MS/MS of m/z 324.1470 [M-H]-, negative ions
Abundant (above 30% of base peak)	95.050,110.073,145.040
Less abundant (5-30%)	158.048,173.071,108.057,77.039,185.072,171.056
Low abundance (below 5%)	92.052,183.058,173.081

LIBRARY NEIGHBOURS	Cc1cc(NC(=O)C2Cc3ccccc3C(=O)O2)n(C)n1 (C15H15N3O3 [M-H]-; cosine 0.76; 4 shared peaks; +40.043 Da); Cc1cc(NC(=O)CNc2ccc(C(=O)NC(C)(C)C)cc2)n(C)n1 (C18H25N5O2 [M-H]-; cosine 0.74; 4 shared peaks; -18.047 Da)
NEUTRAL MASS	325.1539
CANDIDATE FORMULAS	C17H19N5O2 (+1.2 ppm), C12H25FN3O4P (-7.4 ppm), C14H29ClNO3P (-9.5 ppm), C17H24FNO2S (+9.5 ppm); 30 CHNOPSFCl formulas within 10 ppm
FORMULA	C17H19N5O2
FRAGMENTS	173.071 C10H9N2O-, 145.040 C8H5N2O-, 110.073 C5H8N3-
NAME	2-({[(1,3-dimethyl-1H-pyrazol-5-yl)carbamoyl]methyl}amino)-N-(prop-2-yn-1-yl)benzamide
SMILES	N(CC#C)C(=O)c1ccccc1NCC(=O)Nc1cc(C)nn1C
INSTRUMENT	Bruker timsTOF Pro 2
COLLISION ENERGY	60 eV
CCS	181.1
